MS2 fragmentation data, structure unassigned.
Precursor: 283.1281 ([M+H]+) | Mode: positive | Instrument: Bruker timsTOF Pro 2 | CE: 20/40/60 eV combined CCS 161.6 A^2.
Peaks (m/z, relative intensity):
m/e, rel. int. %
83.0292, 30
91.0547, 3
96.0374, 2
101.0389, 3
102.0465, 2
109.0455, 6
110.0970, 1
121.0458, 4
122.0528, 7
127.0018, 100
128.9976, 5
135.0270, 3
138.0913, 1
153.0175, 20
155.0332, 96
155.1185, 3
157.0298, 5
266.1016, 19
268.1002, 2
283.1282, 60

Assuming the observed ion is [M+H]+, M is 283.1281 - 1.0073 = 282.1208 Da.
Filtering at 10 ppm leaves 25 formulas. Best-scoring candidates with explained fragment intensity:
C14H19FN2OS +2.2 ppm, 95%
C19H16F2 -4.2 ppm, 17%
C11H17F3N2O3 +6.0 ppm, 18%
C9H14N8O3 +6.9 ppm, 74%
C7H16F2N8S +7.6 ppm, 89%
Final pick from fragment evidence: C14H19FN2OS, at +2.2 ppm, RDBE 6.
Identify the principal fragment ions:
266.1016 C14H17FNOS+, loss of ammonia (H3N)
155.0332 C8H8FS+, loss of C6H12N2O
153.0175 C8H6FS+, loss of C6H14N2O
127.0018 C6H4FS+, loss of C8H16N2O
109.0455 C7H6F+, loss of C7H14N2OS; fluorobenzyl
Fragment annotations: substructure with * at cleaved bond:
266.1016 *C(=O)C1CCN(CCSc2ccccc2F)CC1
155.0332 *CCSc1ccccc1F
153.0175 *CCSc1ccccc1F
127.0018 *Sc1ccccc1F
This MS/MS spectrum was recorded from NC(=O)C1CCN(CCSc2ccccc2F)CC1, which has the formula C14H19FN2OS.
